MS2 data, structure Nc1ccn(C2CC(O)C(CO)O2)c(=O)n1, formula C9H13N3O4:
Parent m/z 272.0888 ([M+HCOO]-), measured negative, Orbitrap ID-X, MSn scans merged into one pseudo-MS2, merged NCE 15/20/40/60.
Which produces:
41.9983 <52> (CNO-)
44.9978 <98>
50.0034 <2>
66.0347 <29>
93.0457 <100> (C5H5N2-)
135.0564 <14> (C7H7N2O-)
136.0516 <4> (C6H6N3O-)
183.0773 <3> (C8H11N2O3-)
226.0829 <95> (C9H12N3O4-)
